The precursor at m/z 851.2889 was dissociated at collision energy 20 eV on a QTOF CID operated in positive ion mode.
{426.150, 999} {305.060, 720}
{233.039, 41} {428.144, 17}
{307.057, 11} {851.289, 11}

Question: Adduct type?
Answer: [2M+H]+
Question: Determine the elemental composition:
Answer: C22H23N3O4S
Question: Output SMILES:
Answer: CCN(C(=O)C(C)OC(=O)c1sc2nc3n(c(=O)c2c1C)CCC3)c1ccccc1
